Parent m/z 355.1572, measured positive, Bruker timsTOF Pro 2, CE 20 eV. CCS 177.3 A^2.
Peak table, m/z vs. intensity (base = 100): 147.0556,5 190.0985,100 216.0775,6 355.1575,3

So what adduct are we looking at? [M+H]+
What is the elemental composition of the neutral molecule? C19H19FN4O2
Annotation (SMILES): CN(Cc1nc2ccccc2c(=O)[nH]1)C(=O)NCCc1ccc(F)cc1
